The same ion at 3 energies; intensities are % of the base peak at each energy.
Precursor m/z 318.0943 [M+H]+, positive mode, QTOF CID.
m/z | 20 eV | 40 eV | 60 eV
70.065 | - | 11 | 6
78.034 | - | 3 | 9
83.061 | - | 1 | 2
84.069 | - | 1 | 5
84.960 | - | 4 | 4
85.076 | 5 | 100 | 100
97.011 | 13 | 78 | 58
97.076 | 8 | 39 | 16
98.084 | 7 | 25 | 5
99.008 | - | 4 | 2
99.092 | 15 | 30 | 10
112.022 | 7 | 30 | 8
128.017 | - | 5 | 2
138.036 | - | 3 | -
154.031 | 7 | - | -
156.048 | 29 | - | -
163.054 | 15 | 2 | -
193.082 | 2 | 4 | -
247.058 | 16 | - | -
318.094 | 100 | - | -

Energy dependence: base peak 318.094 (C12H20N3O3S2+) at low CE -> 85.076 (C4H9N2+) at high CE.
{"fragments": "247.058 C9H15N2O2S2+, 163.054 C5H11N2O2S+, 156.048 C7H10NOS+, 112.022 C5H6NS+, 99.092 C5H11N2+, 98.084 C5H10N2+, 97.076 C5H9N2+, 97.011 C5H5S+", "formula": "C12H19N3O3S2", "smiles": "N1(S(=O)(=O)c2ccc(CNC(C)=O)s2)CCNC(C)C1"}
